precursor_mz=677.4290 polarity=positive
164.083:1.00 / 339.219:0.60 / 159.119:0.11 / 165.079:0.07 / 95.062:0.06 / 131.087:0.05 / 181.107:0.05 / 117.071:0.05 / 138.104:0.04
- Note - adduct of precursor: [2M+H]+
- Composition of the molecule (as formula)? C20H26N4O
- Peak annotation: 165.079 C7H9N4O+, 164.083 C8H10N3O+, 159.119 C12H15+, 131.087 C10H11+, 95.062 C5H7N2+
- Structure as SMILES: Cn1cc(NC(=O)NCC2CCc3ccccc3CC2)c(C2CC2)n1
- Name: 3-(3-cyclopropyl-1-methyl-1H-pyrazol-4-yl)-1-({6,7,8,9-tetrahydro-5H-benzo[7]annulen-7-yl}methyl)urea
- Instrument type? Bruker timsTOF Pro 2
- Collision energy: 60 eV
- Collision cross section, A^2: 267.9
